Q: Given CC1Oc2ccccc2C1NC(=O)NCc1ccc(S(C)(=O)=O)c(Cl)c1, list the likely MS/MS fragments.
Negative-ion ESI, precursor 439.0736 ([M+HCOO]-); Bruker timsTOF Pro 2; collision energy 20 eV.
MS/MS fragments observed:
MAJOR, above 30% of base peak: m/z 350.0636; 393.0689 [C18H18ClN2O4S-]
MODERATE, 5-30%: m/z 148.0769 [C9H10NO-]
MINOR, below 5%: m/z 243.9848 [C9H7ClNO3S-]; 244.0217
CCS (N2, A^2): 203.9
